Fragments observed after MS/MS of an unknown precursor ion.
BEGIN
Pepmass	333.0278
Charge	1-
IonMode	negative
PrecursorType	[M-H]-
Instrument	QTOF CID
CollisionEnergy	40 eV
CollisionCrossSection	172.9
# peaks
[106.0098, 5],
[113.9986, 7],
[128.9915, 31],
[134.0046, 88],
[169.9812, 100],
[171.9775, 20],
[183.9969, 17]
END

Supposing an [M-H]- ion, M works out to 333.0278 + 1.0073 = 334.0351 Da.
Formula: C13H13ClF2N2O2S, -1.1 ppm, RDBE 7 (one of 109 candidates at 10 ppm).
Here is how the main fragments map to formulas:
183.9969 C8H4ClFNO-, loss of C5H8FNOS
169.9812 C7H2ClFNO-, loss of C6H10FNOS
134.0046 C7HFNO-, loss of C6H11ClFNOS
128.9915 C6H3ClF-, loss of C7H9FN2O2S
106.0098 C6HFN-, loss of C7H11ClFNO2S
Structure: CN(C(=O)C(=O)Nc1c(F)cc(Cl)cc1F)C1CCSC1 (C13H13ClF2N2O2S).
